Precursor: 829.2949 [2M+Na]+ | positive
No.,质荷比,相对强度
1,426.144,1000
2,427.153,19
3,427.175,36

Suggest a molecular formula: C23H21N3O4. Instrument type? Bruker timsTOF Pro 2. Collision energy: 20 eV. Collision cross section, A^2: 285.0.
